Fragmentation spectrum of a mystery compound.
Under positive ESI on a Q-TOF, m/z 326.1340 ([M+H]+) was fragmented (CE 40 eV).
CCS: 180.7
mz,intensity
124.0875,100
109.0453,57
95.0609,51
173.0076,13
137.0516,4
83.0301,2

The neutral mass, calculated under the [M+H]+ assumption, is 326.1340 - 1.0073 = 325.1267 Da.
Q: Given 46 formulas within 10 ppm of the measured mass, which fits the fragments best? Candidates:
C13H14F3N7 +1.4 ppm, 100%
C12H21F2N3O3S -1.4 ppm, 100%
C15H20FN3O2S +2.1 ppm, 100%
C10H15F4N7O -2.1 ppm, 100%
C13H25FNO3PS -2.9 ppm, 100%
Fragment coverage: C15H20FN3O2S equals C13H14F3N7. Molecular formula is C15H20FN3O2S (+2.1 ppm, RDBE 7).
Fragment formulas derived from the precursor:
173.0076 C7H6FO2S+, loss of C8H15N3
109.0453 C7H6F+, loss of C8H15N3O2S; fluorobenzyl
95.0609 C5H7N2+, loss of C10H14FNO2S
These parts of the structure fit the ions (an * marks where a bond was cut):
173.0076 *S(=O)(=O)c1cc(C)cc(F)c1
109.0453 *c1cc(C)cc(F)c1
95.0609 *Cc1cnn(C)c1
Our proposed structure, CCCN(Cc1cnn(C)c1)S(=O)(=O)c1cc(C)cc(F)c1, matches the formula C15H20FN3O2S.
